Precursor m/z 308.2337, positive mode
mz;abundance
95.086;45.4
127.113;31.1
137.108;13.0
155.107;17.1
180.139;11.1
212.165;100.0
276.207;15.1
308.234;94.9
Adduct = [M+H]+
Neutral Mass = 307.2260
Formula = C17H29N3O2
Fragments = 276.207 C16H26N3O+; 212.165 C12H22NO2+; 180.139 C11H18NO+; 155.107 C9H15O2+; 137.108 C8H13N2+; 127.113 C8H15O+; 95.086 C7H11+
Groups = amide; methoxy; pyrazole
Smiles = COCCC1(C(=O)NC(C)Cn2nc(C)cc2C)CCCC1
Instrument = Bruker timsTOF Pro 2
Collision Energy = 20 eV
Ccs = 174.3
